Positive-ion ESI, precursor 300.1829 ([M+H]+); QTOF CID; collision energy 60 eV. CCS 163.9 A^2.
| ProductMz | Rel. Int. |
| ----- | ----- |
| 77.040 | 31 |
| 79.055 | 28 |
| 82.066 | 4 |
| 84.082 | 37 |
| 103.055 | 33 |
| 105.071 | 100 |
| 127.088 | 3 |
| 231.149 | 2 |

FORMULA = C16H21N5O
SMILES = O=C(NCCc1ccccc1)N1CCCC1Cn1cncn1
